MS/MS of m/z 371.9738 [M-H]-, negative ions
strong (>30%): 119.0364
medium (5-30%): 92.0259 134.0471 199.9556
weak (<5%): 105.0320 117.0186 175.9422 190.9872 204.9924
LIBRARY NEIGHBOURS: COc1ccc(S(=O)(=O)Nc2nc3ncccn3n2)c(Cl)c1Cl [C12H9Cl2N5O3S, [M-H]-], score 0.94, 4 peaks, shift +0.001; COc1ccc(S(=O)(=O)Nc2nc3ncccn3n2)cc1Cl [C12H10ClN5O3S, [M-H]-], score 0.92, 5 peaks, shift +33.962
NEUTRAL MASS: 372.9803
CANDIDATE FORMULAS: C12H9Cl2N5O3S (+2.0 ppm), C10H4F5N3O5S (+5.1 ppm), C11H5F6N3OS2 (+8.7 ppm), C14H3F4NO7 (-9.4 ppm), C17H6F2NO3PS (+9.8 ppm); 144 CHNOPSFCl formulas within 10 ppm
FORMULA: C12H9Cl2N5O3S
SMILES: COc1cc(Cl)c(S(=O)(=O)Nc2nc3ncccn3n2)cc1Cl
INSTRUMENT: Bruker timsTOF Pro 2
COLLISION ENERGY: 60 eV
CCS: 178.9
